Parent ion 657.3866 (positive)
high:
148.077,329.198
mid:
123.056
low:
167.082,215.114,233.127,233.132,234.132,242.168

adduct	[2M+H]+
neutral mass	328.1899
formula	C18H24N4O2
fragments	329.198 C18H25N4O2+, 148.077 C9H10NO+, 123.056 C6H7N2O+
smiles	CCn1cc(C2CN(C(=O)c3ccc(N(C)C)cc3)CCO2)cn1
instrument	Bruker timsTOF Pro 2
collision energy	20/40/60 eV combined
ccs	264.3
